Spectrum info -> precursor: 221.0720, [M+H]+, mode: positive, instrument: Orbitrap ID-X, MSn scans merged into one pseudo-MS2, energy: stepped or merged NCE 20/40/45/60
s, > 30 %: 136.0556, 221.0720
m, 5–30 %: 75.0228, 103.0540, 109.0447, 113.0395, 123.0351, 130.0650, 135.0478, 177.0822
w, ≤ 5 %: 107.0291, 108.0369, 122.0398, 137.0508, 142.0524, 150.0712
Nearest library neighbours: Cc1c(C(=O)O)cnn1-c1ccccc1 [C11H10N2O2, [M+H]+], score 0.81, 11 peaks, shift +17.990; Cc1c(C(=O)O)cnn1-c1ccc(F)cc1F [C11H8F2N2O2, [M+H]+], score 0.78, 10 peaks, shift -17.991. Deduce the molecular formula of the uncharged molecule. C11H9FN2O2. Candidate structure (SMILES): Cc1c(C(=O)O)cnn1-c1ccccc1F. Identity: 1-(2-fluorophenyl)-5-methyl-1H-pyrazole-4-carboxylic acid.
